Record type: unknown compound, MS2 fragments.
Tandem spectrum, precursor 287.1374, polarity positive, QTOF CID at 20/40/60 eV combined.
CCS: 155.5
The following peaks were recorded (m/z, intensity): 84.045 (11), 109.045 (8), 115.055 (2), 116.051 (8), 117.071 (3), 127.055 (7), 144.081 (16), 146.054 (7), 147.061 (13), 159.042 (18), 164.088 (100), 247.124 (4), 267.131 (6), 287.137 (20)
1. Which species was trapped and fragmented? [M+H]+
2. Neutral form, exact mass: 286.1293
3. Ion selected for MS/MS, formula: C14H18F3N2O+
4. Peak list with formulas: 159.042 C8H6F3+, 147.061 C10H8F+, 84.045 C4H6NO+
5. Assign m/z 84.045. C4H6NO+
6. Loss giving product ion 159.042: C6H12N2O
7. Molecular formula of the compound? C14H17F3N2O
8. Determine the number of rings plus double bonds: 6
9. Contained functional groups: urea; benzene ring; trifluoromethyl
10. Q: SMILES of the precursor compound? CC(Cc1ccccc1C(F)(F)F)NC(=O)N1CCC1
